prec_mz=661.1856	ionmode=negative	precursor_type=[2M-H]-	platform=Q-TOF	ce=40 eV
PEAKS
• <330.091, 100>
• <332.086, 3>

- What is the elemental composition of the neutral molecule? C18H18ClNO3
- Major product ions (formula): 330.091 C18H17ClNO3-
- From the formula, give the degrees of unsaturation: 10
